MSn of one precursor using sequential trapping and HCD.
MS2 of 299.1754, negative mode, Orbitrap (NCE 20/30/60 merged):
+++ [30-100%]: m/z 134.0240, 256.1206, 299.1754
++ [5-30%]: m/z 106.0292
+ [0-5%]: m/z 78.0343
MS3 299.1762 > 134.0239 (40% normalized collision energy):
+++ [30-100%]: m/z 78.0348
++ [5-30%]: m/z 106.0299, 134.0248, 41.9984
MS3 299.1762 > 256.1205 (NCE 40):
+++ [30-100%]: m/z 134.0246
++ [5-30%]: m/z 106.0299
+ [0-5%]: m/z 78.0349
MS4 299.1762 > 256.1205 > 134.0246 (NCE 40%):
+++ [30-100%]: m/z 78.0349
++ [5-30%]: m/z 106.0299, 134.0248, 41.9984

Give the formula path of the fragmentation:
C18H23N2O2- -(C11H19N)-> C7H4NO2-
C18H23N2O2- -(C3H7)-> C15H16N2O2- -(C8H12N)-> C7H4NO2-
Ionization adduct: [M-H]-. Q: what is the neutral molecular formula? C18H24N2O2. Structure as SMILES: CC(C)Oc1ccc(NC(=O)C(C(C)C)n2cccc2)cc1.
